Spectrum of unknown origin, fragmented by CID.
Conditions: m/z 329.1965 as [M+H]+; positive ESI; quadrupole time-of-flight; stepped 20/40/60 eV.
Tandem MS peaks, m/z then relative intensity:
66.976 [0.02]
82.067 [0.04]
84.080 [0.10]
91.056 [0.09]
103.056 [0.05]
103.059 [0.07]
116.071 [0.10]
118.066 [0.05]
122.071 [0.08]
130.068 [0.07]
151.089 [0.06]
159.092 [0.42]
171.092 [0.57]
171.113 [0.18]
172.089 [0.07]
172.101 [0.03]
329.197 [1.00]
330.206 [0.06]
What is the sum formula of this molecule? C18H24N4O2. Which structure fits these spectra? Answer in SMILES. C1CN(C(=O)COC)CCN1Cc1cnc(C)n1-c1ccccc1.
